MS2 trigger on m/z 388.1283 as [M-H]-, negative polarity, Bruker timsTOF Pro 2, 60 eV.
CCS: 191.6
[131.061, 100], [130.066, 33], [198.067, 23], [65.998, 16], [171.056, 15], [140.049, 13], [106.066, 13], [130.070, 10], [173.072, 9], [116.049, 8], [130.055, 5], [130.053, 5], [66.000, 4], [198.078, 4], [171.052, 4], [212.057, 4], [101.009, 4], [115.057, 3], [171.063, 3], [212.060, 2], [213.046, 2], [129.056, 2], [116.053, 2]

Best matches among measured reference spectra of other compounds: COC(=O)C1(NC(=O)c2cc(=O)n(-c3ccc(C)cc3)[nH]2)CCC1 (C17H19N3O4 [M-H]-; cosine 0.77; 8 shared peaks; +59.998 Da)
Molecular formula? C20H18F3N3O2
Please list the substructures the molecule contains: amide; benzene ring; pyrazole; trifluoromethyl
Which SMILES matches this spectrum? Cc1ccc(-n2[nH]c(C(=O)NC(Cc3ccccc3)C(F)(F)F)cc2=O)cc1
Assigned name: 1-(4-methylphenyl)-5-oxo-N-(1,1,1-trifluoro-3-phenylpropan-2-yl)-2,5-dihydro-1H-pyrazole-3-carboxamide
